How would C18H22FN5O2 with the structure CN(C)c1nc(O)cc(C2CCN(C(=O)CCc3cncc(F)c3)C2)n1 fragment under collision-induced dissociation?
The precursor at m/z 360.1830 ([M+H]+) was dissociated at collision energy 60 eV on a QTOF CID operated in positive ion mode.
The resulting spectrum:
m_z = [192.1135,180.1139,178.0986,166.0979,133.0423,124.0560,122.0610,110.0608,96.0250,94.0661,77.0392,71.0607];
i = [0.145,0.753,0.177,0.142,0.074,1.000,0.279,0.994,0.167,0.151,0.070,0.222];
label = ["C10H14N3O+","","","C8H12N3O+","","C7H7FN+","","","C5H3FN+","","",""]
Ion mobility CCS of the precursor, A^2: 180.3
